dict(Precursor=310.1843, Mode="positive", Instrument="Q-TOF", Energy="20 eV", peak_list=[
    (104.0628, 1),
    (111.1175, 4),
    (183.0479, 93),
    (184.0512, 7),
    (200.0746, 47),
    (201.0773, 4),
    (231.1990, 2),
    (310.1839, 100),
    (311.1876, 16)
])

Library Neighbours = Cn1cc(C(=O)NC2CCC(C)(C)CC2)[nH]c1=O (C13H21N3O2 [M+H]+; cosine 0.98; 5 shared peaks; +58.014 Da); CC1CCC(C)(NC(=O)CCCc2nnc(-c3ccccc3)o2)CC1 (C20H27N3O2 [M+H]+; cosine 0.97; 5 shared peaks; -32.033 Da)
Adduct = [M+H]+
Neutral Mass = 309.1763
Candidate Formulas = C17H27NO2S (+2.5 ppm), C9H24ClN9O (-7.1 ppm), C10H24FN7OS (+7.5 ppm); 16 CHNOPSFCl formulas within 10 ppm
Formula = C17H27NO2S
Fragments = 200.0746 C9H14NO2S+; 183.0479 C9H11O2S+; 111.1175 C8H15+
Smiles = CC1CC(C)(C)CC1NCc1cccc(CS(C)(=O)=O)c1
